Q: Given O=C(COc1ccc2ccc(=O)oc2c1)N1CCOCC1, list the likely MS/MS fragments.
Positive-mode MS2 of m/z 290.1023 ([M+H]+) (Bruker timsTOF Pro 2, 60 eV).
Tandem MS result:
s (over 30%) | 89.039 / 100.076
m (5 to 30%) | 72.044 / 72.082 / 84.045 / 85.053 / 86.060 / 91.054 / 98.060 / 117.034 / 119.050 / 121.029 / 145.030 / 147.044 / 172.050
w (up to 5%) | 134.038
